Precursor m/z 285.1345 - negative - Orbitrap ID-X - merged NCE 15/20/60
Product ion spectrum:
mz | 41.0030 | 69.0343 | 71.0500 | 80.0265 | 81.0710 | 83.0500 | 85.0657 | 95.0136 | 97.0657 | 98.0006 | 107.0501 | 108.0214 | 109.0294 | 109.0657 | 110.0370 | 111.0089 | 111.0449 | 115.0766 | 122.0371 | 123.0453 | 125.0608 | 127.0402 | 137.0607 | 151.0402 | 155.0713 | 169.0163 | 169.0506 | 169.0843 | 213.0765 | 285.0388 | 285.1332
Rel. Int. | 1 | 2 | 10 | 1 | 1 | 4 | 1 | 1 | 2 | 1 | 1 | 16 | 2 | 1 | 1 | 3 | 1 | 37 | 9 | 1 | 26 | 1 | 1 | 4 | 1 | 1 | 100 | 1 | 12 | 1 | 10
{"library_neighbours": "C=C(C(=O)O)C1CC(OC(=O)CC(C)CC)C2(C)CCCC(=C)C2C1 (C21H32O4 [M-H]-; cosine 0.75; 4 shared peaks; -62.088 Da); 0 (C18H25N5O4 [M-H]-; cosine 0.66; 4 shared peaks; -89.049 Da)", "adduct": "[M-H]-", "candidate_formulas": "C14H22O6 (+0.5 ppm), C12H24F2O3S (+1.2 ppm), C15H18N4O2 (-4.2 ppm); 13 CHNOPSFCl formulas within 5 ppm", "formula": "C14H22O6", "precursor_ion": "C14H21O6-", "fragments": "213.0765 C10H13O5-, 169.0506 C8H9O4-, 125.0608 C7H9O2-, 115.0766 C6H11O2-, 108.0214 C6H4O2-", "groups": "ester; lactone; ketone; alcohol; methoxy", "smiles": "CCC(C)(C(=O)CC1C(=O)OC(C)(O)C1C)C(=O)OC", "name": "methyl 2-ethyl-4-[(3R,4R,5S)-5-hydroxy-4,5-dimethyl-2-oxooxolan-3-yl]-2-methyl-3-oxobutanoate", "reported_from": "Curvularia spicifera"}
